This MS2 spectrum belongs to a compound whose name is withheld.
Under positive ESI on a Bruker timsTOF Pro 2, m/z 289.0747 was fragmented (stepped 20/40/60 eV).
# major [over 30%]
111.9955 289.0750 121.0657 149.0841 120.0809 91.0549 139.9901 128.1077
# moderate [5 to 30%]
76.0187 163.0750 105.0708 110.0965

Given [M+H-CH3OH]+, one obtains M = 289.0747 + 31.0189 = 320.0936 Da.
Mass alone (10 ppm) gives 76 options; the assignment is C16H17ClN2O3, error +2.7 ppm, RDBE 9.
Fragment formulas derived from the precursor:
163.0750 C10H11O2+, loss of C5H3ClN2
139.9901 C6H3ClNO+, loss of C9H11NO
121.0657 C8H9O+, loss of C7H5ClN2O
120.0809 C8H10N+, loss of C7H4ClNO2
111.9955 C5H3ClN+, loss of C10H11NO2
110.0965 C7H12N+, loss of C8H2ClNO2
105.0708 C8H9+, loss of C7H5ClN2O2
91.0549 C7H7+, loss of C8H7ClN2O2
76.0187 C5H2N+, loss of C10H12ClNO2
Observed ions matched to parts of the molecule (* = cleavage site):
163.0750 *CCCC(*)c1ccc(COC)o1
139.9901 *C(=O)c1cncc(Cl)c1
111.9955 *c1cncc(Cl)c1
76.0187 *c1cncc(*)c1
The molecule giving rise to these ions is COCc1ccc(C2CCCN2C(=O)c2cncc(Cl)c2)o1 (C16H17ClN2O3).
